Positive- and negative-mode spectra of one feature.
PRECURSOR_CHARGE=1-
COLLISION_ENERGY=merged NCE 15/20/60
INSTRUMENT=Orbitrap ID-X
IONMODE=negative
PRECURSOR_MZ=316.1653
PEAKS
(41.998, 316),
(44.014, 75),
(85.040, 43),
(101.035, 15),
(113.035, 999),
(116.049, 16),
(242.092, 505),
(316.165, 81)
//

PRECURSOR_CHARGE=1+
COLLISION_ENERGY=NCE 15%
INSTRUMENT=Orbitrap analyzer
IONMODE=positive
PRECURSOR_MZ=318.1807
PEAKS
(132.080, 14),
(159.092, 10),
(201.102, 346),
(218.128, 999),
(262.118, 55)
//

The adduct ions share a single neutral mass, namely 317.1726 from 316.1653 as [M-H]-, 317.1734 from 318.1807 as [M+H]+.
1. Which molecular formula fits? C17H23N3O3
2. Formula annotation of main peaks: from the [M-H]- precursor, 242.092 C13H12N3O2-, 113.035 C4H5N2O2-, 85.040 C3H5N2O-, 44.014 CH2NO-, 41.998 CNO-
3. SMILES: CNC(=O)C(Cc1c[nH]c2ccccc12)NC(=O)OC(C)(C)C
